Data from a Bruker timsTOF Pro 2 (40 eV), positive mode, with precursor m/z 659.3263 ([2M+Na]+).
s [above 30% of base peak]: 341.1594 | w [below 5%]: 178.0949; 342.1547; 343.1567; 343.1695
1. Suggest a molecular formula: C16H22N4O3
2. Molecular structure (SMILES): CCc1noc(C)c1C(=O)NC1CCC(Cc2nnc(C)o2)C1
3. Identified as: 3-ethyl-5-methyl-N-[(1S,3R)-3-[(5-methyl-1,3,4-oxadiazol-2-yl)methyl]cyclopentyl]-1,2-oxazole-4-carboxamide
